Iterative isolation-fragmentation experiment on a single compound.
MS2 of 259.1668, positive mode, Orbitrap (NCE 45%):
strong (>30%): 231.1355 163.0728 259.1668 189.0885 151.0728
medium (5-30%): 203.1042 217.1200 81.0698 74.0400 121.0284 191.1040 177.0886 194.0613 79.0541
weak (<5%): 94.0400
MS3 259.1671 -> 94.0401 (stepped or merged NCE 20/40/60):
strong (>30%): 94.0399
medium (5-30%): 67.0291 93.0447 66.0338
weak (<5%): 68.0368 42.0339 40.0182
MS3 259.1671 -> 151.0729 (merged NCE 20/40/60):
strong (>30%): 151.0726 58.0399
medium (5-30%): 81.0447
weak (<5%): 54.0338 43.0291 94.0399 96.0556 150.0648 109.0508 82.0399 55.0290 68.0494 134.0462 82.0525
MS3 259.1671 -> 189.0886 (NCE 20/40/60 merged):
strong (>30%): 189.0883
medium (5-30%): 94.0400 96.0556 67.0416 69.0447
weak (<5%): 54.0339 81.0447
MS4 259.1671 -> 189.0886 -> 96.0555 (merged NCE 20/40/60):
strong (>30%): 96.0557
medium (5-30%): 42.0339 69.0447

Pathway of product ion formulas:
C13H19N6+ -(C9H15N3)-> C4H4N3+
C13H19N6+ -(C5H10)-> C8H9N6+ -(C4H3N3)-> C4H6N3+
1. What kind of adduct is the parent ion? [M+H]+
2. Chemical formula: C13H18N6
3. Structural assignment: C1CC2CN(c3nnc(-c4ccn[nH]4)n3CC)CC12
